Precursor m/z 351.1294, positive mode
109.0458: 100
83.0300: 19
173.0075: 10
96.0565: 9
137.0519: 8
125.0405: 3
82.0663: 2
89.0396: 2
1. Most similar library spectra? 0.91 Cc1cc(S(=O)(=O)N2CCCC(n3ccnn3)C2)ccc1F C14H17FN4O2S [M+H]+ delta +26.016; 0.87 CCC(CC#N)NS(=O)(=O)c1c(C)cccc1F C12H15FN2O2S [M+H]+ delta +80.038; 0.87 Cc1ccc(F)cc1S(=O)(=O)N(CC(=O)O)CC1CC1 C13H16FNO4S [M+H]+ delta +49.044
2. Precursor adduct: [M+H]+
3. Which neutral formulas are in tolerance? C16H19FN4O2S (+2.4 ppm), C21H19FN2S (-9.1 ppm), C14H18F4N4S (+9.4 ppm); 90 CHNOPSFCl formulas within 10 ppm
4. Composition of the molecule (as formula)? C16H19FN4O2S
5. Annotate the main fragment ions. 173.0075 C7H6FO2S+; 109.0458 C7H6F+
6. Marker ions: 109.0458 = fluorobenzyl
7. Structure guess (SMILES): Cc1cccc(F)c1S(=O)(=O)N1CCC(Nc2cccnn2)CC1
8. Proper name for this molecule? N-[1-(2-fluoro-6-methylbenzenesulfonyl)piperidin-4-yl]pyridazin-3-amine
9. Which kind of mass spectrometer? Bruker timsTOF Pro 2
10. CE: 60 eV
11. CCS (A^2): 176.5
